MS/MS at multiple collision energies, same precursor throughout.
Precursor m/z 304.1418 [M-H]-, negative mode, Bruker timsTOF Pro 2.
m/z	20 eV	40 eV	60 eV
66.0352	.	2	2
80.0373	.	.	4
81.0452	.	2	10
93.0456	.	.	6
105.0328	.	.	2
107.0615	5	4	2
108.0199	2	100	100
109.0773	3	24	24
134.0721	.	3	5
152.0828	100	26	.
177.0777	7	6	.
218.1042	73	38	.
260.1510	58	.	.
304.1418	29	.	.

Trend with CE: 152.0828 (C7H10N3O-) dominant early, 108.0199 (C4H2N3O-) dominant late.
FRAGMENTS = 260.1510 C13H18N5O-; 218.1042 C10H12N5O-; 152.0828 C7H10N3O-; 109.0773 C6H9N2-; 108.0199 C4H2N3O-
FORMULA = C14H19N5O3
SMILES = CCCc1cc(C(=O)Nc2ccn(C(C)(C)C(=O)O)n2)[nH]n1
NAME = 2-methyl-2-[3-(3-propyl-1H-pyrazole-5-amido)-1H-pyrazol-1-yl]propanoic acid
